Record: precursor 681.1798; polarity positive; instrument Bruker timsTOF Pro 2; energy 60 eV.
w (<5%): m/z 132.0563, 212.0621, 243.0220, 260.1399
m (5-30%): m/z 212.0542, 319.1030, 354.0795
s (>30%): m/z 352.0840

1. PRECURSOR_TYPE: [2M+Na]+
2. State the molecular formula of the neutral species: C15H15N5O2S
3. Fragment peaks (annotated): 352.0840 C15H15N5NaO2S+
4. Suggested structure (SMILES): c1ccc(C(=O)OC)c2nc(CSc3nc(C)cc(N)n3)cn12
